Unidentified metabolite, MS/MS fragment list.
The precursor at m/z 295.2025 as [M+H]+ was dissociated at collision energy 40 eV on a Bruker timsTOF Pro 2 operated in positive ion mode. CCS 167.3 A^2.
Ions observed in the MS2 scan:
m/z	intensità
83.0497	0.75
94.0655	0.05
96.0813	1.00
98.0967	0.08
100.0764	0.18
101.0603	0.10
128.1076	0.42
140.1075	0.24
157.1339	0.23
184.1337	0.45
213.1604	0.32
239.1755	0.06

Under [M+H]+, neutral M equals 295.2025 - 1.0073 = 294.1952 Da.
Mass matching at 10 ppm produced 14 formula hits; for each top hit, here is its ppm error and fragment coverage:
C9H26N8OS +0.7 ppm, 96%
C16H26N2O3 +3.0 ppm, 100%
C10H27N6O2P +6.5 ppm, 99%
C9H23FN8O2 +8.2 ppm, 99%
C11H24F2N6O -9.3 ppm, 95%
Fragment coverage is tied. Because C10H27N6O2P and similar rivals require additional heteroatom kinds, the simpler C16H26N2O3 is chosen (+3.0 ppm; RDBE 5).
Fragment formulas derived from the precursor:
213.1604 C11H21N2O2+, loss of C5H6O
184.1337 C10H18NO2+, loss of C6H9NO
128.1076 C7H14NO+, loss of C9H13NO2
96.0813 C6H10N+, loss of C10H17NO3
83.0497 C5H7O+, loss of C11H20N2O2
The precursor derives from 1-{9-[(1S,2S)-2-methylcyclopropanecarbonyl]-1-oxa-4,9-diazaspiro[5.5]undecan-4-yl}propan-1-one (C16H26N2O3), SMILES CCC(=O)N1CCOC2(CCN(C(=O)C3CC3C)CC2)C1.
